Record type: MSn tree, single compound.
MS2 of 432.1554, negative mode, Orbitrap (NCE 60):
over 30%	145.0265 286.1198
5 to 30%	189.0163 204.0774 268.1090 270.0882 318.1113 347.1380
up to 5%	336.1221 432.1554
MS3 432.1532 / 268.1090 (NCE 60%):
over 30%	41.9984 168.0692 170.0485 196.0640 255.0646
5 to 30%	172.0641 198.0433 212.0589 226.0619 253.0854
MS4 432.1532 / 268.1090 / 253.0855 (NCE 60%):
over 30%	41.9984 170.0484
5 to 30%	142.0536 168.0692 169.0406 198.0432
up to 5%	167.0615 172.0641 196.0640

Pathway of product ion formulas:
C22H21F3N3O3-, minus C7H7F3O gives C15H14N3O2-, minus CH3 gives C14H11N3O2-
In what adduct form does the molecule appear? [M-H]-
State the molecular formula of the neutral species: C22H22F3N3O3
Assigned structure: Cn1c2c(c(=O)n(C)c1=O)C(c1ccc(C(F)(F)F)cc1)C1=C(CC(C)(C)CC1=O)N2
